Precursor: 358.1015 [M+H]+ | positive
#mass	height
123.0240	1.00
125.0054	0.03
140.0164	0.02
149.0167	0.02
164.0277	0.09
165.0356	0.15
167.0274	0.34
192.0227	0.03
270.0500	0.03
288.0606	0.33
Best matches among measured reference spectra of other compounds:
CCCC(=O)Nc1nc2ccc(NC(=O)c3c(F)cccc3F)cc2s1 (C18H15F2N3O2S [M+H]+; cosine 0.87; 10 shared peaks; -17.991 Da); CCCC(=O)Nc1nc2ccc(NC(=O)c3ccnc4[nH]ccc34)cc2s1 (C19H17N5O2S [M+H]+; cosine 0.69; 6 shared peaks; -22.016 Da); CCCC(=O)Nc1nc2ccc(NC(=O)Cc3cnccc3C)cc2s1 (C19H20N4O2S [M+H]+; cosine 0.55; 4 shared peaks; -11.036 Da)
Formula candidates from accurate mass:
C18H16FN3O2S (-1.4 ppm), C12H24ClN3O3S2 (-1.5 ppm), C19H20NO2PS (-2.8 ppm), C10H15ClF3N7O2 (+4.0 ppm); 52 CHNOPSFCl formulas within 5 ppm
Neutral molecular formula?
C18H16FN3O2S
Q: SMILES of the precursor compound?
CCCC(=O)Nc1nc2ccc(NC(=O)c3ccccc3F)cc2s1
Instrument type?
Orbitrap ID-X
CE:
NCE 60%
